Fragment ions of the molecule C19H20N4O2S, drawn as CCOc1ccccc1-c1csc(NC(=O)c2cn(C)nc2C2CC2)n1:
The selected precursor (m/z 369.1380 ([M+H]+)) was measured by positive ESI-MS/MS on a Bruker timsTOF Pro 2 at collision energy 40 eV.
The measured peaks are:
121.0764=100(C7H9N2+) 149.0712=48(C8H9N2O+) 94.0657=13 80.0501=8 93.0453=3(C5H5N2+) 108.0449=3 106.0529=2(C6H6N2+)
